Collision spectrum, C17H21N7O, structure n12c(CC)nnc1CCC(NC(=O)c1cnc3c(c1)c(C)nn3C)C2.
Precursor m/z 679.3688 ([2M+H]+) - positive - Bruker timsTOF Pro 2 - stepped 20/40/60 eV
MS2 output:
m/e:
340.1884,174.0659,168.1132,150.1019
I(rel):
100,10,6,3
